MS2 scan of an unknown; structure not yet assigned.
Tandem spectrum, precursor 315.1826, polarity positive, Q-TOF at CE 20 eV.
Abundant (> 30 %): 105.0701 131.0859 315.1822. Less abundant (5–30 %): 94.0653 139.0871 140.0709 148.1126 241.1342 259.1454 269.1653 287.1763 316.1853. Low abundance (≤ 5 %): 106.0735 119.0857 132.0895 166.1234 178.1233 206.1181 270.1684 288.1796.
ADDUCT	[M+H]+
FORMULA	C17H22N4O2
SMILES	Cc1ccccc1CC(CO)NC(=O)Cn1cc(C2CC2)nn1
